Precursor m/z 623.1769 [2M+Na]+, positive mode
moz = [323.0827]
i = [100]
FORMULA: C16H16N2O2S
PRECURSOR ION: C32H32N4NaO4S2+
INSTRUMENT: Bruker timsTOF Pro 2
COLLISION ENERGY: 20 eV
CCS: 291.5
